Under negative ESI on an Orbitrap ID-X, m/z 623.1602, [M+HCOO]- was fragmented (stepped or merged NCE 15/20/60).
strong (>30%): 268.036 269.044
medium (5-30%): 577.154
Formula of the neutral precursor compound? C27H30O14
Which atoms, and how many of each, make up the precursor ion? C28H31O16-
Major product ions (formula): 577.154 C27H29O14-, 269.044 C15H9O5-, 268.036 C15H8O5-
Proposed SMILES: CC1OC(Oc2ccc(-c3cc(=O)c4c(O)cc(OC5OC(CO)C(O)C(O)C5O)cc4o3)cc2)C(O)C(O)C1O
